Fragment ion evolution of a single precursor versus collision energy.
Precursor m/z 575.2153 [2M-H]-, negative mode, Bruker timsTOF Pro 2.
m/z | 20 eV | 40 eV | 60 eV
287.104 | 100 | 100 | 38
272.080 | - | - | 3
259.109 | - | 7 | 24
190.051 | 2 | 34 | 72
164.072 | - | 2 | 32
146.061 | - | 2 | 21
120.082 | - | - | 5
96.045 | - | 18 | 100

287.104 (C15H15N2O4-) dominates at low energy and 96.045 (C5H6NO-) at high energy.
Question: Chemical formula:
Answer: C15H16N2O4
Question: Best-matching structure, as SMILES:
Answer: n1coc(CC)c1C(=O)Nc1cccc(CCC(=O)O)c1
